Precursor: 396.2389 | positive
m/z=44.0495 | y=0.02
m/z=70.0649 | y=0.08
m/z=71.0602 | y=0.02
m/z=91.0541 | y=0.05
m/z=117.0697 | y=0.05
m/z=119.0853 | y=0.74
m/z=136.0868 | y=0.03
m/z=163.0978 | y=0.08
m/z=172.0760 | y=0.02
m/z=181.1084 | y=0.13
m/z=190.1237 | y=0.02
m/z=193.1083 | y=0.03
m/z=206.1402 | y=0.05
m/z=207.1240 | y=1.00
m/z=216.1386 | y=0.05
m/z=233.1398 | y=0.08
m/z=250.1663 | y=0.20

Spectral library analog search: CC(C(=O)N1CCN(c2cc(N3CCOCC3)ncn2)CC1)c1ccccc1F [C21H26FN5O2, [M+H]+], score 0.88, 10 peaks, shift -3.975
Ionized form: [M+H]+
Theoretical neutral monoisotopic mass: 395.2321
Write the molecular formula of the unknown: C22H29N5O2
Assigned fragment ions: 250.1663 C12H20N5O+, 207.1240 C10H15N4O+, 181.1084 C8H13N4O+, 119.0853 C9H11+, 70.0649 C4H8N+
Which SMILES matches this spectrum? CCc1cccc(CC(=O)N2CCN(c3cc(N4CCOCC4)ncn3)CC2)c1
What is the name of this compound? 2-(3-ethylphenyl)-1-{4-[6-(morpholin-4-yl)pyrimidin-4-yl]piperazin-1-yl}ethan-1-one
MS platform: Orbitrap ID-X
CE: NCE 60
